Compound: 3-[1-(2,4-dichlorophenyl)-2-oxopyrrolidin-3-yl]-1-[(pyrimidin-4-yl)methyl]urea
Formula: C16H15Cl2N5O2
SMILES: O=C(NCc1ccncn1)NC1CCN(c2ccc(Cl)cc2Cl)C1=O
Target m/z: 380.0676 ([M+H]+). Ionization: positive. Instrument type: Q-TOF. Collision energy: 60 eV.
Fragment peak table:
[173.988,100]
[94.053,50]
[93.045,50]
[120.057,45]
[136.051,42]
[146.072,19]
[108.056,14]
[163.062,13]
[171.972,11]
[81.046,11]
[111.000,10]
[110.072,8]
[70.030,7]
[135.068,6]
[126.043,5]
[98.048,5]
[102.035,5]
[160.979,5]
[139.019,5]
[66.035,4]
Ion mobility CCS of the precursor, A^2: 173.8
